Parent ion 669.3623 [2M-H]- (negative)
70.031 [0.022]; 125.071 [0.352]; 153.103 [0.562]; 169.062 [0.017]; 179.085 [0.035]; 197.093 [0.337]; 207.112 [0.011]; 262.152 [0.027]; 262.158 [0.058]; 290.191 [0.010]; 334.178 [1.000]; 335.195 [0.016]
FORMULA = C17H25N3O4
FRAGMENTS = 334.178 C17H24N3O4-, 262.158 C14H20N3O2-, 197.093 C9H13N2O3-, 153.103 C8H13N2O-, 125.071 C6H9N2O-
SMILES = CCc1noc(CC)c1CNC(=O)C1CCC(C(=O)O)N1C1CC1
INSTRUMENT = Bruker timsTOF Pro 2
COLLISION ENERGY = 60 eV
CCS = 255.0
